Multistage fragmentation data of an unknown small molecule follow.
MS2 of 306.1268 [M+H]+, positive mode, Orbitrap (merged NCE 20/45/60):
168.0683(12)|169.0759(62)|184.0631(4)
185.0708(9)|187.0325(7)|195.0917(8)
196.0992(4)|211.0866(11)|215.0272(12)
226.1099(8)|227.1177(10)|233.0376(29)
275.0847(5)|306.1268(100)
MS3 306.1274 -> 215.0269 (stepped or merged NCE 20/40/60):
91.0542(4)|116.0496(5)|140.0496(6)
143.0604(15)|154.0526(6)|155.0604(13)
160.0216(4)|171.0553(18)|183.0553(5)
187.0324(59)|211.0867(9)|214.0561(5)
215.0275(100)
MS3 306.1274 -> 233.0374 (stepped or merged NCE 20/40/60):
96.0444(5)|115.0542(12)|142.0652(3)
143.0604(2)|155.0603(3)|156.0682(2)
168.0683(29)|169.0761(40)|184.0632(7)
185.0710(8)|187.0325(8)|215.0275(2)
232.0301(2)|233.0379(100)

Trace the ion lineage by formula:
C15H20N3O2S+ -(C4H13NO)-> C11H7N2OS+
C15H20N3O2S+ -(C4H11N)-> C11H9N2O2S+
Question: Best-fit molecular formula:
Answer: C15H19N3O2S
Question: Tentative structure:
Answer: CNS(=O)(=O)c1cccnc1Nc1cccc(C(C)C)c1
